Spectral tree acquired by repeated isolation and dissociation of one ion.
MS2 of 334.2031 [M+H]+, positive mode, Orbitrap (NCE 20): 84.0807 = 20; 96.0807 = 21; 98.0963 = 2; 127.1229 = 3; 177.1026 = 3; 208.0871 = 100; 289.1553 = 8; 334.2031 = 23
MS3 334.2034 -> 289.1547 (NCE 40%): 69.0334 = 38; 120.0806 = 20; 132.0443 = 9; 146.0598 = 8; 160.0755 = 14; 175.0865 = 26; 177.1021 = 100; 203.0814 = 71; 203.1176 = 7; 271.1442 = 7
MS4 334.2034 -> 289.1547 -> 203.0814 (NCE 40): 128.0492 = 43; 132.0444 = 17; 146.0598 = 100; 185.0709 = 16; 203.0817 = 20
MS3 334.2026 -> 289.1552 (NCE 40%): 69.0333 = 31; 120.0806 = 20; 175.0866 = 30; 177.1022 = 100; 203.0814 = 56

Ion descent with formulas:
C20H24N5+ -(CH5N2)-> C19H19N3+
{"formula": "C20H23N5", "smiles": "CN1CCC(CN(C)c2nc(-c3cccnc3)nc3ccccc23)C1"}
